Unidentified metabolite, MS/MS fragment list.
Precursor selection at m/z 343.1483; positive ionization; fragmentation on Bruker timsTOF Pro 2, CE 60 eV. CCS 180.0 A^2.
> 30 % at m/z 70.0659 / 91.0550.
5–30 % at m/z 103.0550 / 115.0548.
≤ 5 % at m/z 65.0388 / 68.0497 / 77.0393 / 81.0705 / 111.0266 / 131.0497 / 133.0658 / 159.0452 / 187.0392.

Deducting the [M+H]+ adduct from the precursor gives 343.1483 - 1.0073 = 342.1410 Da.
For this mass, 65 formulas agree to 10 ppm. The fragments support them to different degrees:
C10H24FN6O2PS +2.1 ppm, 100%
C19H22N2O2S +2.4 ppm, 98%
C9H20F2N8O2S +3.6 ppm, 100%
C11H18F4N6O2 -5.0 ppm, 99%
C14H22F4N2OS +6.2 ppm, 99%
Fragment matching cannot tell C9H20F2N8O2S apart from C19H22N2O2S; the correct formula is C19H22N2O2S (+2.4 ppm, RDBE 10).
Explained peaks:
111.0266 C6H7S+, loss of C13H16N2O2
103.0550 C8H7+, loss of C11H16N2O2S
91.0550 C7H7+, loss of C12H16N2O2S; benzyl/tropylium
70.0659 C4H8N+, loss of C15H15NO2S; pyrrolinium (proline/pyrrolidine immonium)
Each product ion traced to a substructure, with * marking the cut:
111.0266 *CCc1cccs1
91.0550 *Cc1ccccc1
70.0659 *C1CCCN1*
This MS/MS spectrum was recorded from C1CCC(C(=O)NCCc2cccs2)N1C(=O)Cc1ccccc1, which has the formula C19H22N2O2S.
